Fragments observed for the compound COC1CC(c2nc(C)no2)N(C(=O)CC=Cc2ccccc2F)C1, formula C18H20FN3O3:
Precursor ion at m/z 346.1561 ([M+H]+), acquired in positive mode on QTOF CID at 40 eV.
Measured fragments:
MZ, Height, label
68.050, 452, C4H6N+
100.076, 999, C5H10NO+
109.045, 71, C7H6F+
115.055, 198, 
133.045, 100, C9H6F+
135.061, 954, C9H8F+
145.046, 114, C10H6F+
163.056, 125, C10H8FO+
CCS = 180.8
